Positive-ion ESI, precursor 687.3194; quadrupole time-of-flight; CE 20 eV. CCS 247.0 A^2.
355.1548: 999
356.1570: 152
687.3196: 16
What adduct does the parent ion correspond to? [2M+Na]+
Uncharged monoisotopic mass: 332.1649
Which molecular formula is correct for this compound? C17H21FN4O2
